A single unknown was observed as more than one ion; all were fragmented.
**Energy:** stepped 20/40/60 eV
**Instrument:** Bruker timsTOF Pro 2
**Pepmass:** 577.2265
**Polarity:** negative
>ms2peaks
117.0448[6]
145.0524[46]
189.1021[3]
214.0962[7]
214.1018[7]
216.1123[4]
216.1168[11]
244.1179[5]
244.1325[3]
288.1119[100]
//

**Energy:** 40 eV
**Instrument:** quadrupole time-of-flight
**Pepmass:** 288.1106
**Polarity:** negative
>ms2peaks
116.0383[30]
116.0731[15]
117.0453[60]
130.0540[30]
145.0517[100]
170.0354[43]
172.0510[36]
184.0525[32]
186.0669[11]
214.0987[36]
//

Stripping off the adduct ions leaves 289.1169 from 577.2265 as [2M-H]-; 289.1179 from 288.1106 as [M-H]-.
Which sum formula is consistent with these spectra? C13H15N5O3
MS2 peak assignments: from the [2M-H]- precursor, 288.1119 C13H14N5O3-; 145.0524 C7H5N4-
Best-matching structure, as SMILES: CCCN(CC(=O)O)C(=O)c1ccc(-n2cnnn2)cc1
